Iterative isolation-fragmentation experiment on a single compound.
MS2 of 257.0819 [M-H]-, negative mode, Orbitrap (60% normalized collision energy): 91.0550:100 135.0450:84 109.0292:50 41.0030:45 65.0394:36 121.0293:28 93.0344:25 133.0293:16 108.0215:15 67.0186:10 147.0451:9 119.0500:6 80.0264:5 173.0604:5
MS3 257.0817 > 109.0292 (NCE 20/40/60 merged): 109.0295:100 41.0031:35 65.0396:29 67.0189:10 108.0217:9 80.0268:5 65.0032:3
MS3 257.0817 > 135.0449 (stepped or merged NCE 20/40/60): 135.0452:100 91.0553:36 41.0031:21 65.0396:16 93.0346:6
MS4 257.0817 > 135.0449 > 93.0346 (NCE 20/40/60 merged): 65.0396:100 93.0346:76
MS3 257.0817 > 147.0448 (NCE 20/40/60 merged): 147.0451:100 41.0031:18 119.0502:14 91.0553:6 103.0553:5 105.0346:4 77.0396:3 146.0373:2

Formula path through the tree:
C15H13O4- -(C9H8O2)-> C6H5O2-
C15H13O4- -(C7H6O2)-> C8H7O2- -(C2H2O)-> C6H5O-
C15H13O4- -(C6H6O2)-> C9H7O2-
Q: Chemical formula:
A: C15H14O4
Q: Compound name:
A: Demethylvestitol, (R)-
Q: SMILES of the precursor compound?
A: c1(C2COc3cc(O)ccc3C2)ccc(O)cc1O
Q: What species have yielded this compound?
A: Vigna mungo, Vigna angularis and others
